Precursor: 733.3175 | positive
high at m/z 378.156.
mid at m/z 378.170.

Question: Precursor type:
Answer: [2M+Na]+
Question: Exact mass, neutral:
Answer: 355.1644
Question: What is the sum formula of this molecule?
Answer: C18H21N5O3
Question: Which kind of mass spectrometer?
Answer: Bruker timsTOF Pro 2
Question: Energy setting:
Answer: 40 eV
Question: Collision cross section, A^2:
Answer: 273.0
